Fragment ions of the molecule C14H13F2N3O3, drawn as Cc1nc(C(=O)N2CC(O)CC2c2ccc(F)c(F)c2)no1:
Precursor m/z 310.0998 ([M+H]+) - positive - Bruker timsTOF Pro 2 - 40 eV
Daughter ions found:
data = [(68.0500,10,"C4H6N+"),(85.0397,11,"C3H5N2O+"),(86.0238,13,"C3H4NO2+"),(86.0599,17,"C4H8NO+"),(115.0549,11),(127.0358,18,"C7H5F2+"),(133.0454,26),(141.0515,43,"C8H7F2+"),(145.0447,45,"C10H6F+"),(153.0511,38,"C9H7F2+"),(155.0425,21),(160.0561,15,"C10H7FN+"),(163.0363,11,"C10H5F2+"),(164.0432,30,"C10H6F2+"),(165.0514,91,"C10H7F2+"),(179.0547,15,"C10H7F2N+"),(180.0624,100,"C10H8F2N+"),(190.0465,11,"C11H6F2N+"),(198.0730,18,"C10H10F2NO+"),(205.0578,11)]
